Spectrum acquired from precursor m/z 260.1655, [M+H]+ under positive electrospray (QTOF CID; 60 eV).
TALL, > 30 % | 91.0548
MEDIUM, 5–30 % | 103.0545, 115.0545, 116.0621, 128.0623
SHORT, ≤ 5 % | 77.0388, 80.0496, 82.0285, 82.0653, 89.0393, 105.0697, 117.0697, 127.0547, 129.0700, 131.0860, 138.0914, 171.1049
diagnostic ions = 91.0548 = benzyl/tropylium, 77.0388 = phenyl
formula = C16H21NO2
smiles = c1cccc(CC2(C(=O)N3CCC(CO)C3)CC2)c1
